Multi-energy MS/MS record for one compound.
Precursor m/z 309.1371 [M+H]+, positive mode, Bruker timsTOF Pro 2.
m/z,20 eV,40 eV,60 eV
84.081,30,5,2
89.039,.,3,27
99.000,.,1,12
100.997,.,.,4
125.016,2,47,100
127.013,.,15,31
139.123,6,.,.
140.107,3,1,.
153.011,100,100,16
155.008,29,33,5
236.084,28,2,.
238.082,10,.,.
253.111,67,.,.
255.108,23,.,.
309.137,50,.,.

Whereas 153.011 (C8H6ClO+) is the most intense fragment under gentle conditions, 125.016 (C7H6Cl+) prevails under harsh ones.
{"fragments": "253.111 C13H18ClN2O+; 236.084 C13H15ClNO+; 153.011 C8H6ClO+; 125.016 C7H6Cl+; 89.039 C7H5+; 84.081 C5H10N+", "formula": "C16H21ClN2O2", "smiles": "CCC(=O)NC1CCCN(C(=O)c2cccc(Cl)c2C)C1"}
